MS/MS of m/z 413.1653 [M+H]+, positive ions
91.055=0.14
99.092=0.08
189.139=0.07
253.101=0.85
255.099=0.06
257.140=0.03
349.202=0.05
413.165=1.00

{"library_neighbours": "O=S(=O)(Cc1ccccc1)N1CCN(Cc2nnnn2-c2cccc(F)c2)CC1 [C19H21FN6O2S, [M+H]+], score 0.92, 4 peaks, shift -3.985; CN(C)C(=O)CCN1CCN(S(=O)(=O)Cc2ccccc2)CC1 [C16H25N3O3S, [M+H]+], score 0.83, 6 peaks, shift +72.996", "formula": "C21H24N4O3S", "diagnostic_ions": "91.055 = benzyl/tropylium", "groups": "amide, tertiary amine, nitrile, sulfonamide, benzene ring, piperazine", "smiles": "N#Cc1ccc(NC(=O)CCN2CCN(S(=O)(=O)Cc3ccccc3)CC2)cc1", "instrument": "Bruker timsTOF Pro 2", "collision_energy": "20 eV", "ccs": "210.5"}
